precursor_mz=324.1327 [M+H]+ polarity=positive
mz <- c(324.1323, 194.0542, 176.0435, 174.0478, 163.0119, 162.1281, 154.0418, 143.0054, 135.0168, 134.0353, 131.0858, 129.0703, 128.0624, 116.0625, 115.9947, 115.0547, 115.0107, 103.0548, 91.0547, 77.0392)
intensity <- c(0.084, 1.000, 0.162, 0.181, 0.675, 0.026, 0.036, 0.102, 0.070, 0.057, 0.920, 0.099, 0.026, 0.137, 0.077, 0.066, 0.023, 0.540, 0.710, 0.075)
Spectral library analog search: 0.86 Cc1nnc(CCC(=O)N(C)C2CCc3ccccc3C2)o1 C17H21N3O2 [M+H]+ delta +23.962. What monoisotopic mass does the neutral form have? 323.1245. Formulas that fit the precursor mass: C11H22N3O6P (+2.5 ppm), C16H16F3N3O (+2.7 ppm), C13H23ClFN3OS (+6.1 ppm); 43 CHNOPSFCl formulas within 10 ppm. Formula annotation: C16H16F3N3O. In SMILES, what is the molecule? C(F)(F)(F)c1[nH]cnc1C(=O)N(C)CC1(c2ccccc2)CC1. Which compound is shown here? N-methyl-N-[(1-phenylcyclopropyl)methyl]-5-(trifluoromethyl)-1H-imidazole-4-carboxamide. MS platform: Bruker timsTOF Pro 2. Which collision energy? 20/40/60 eV combined.
